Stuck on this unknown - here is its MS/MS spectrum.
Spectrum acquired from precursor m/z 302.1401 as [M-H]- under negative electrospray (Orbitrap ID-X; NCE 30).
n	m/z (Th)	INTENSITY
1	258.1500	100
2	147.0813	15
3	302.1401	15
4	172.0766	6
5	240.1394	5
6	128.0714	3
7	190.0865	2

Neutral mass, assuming [M-H]-: 302.1401 + 1.0073 = 303.1474 Da.
Neutral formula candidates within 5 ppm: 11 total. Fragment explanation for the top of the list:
C9H23ClFN5O3 +0.1 ppm, 96%
C8H23FN5O4P +0.7 ppm, 100%
C17H21NO4 +1.0 ppm, 100%
Fragment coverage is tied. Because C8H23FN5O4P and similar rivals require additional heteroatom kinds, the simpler C17H21NO4 is chosen (+1.0 ppm; RDBE 8).
Annotated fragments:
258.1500 C16H20NO2-, loss of carbon dioxide (CO2)
240.1394 C16H18NO-, loss of CH2O3
172.0766 C11H10NO-, loss of C6H10O3
147.0813 C10H11O-, loss of C7H9NO3
128.0714 C6H10NO2-, loss of C11H10O2
Rough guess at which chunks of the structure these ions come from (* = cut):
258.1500 *C1CCCN(C(=O)C2Cc3cc(C)c(C)cc3O2)C1
147.0813 *C1Cc2cc(C)c(C)cc2O1
128.0714 *N1CCCC(C(=O)O)C1
Hence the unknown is OC(=O)C1CCCN(C(=O)C2Cc3cc(C)c(C)cc3O2)C1, corresponding to C17H21NO4.
